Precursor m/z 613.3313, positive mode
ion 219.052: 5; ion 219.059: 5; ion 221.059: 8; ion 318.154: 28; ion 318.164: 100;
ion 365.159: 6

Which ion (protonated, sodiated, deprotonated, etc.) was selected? [2M+Na]+. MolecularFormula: C15H25N3OS. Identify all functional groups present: urea, piperidine, thiazole. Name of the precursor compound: 2-methyl-N-{2-[2-(propan-2-yl)-1,3-thiazol-4-yl]ethyl}piperidine-1-carboxamide. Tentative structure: n1c(CCNC(=O)N2CCCCC2C)csc1C(C)C. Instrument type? Bruker timsTOF Pro 2. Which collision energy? 60 eV. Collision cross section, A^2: 242.1.
